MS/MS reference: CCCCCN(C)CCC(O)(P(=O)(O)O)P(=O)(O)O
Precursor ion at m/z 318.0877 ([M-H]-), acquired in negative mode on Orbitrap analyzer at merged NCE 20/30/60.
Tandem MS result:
62.9636:889 78.9585:142 80.9742:106 134.9846:212 142.9300:21 168.9454:105 186.9560:128 198.9559:39 236.1050:999 282.0659:151 300.0762:323 318.0868:534
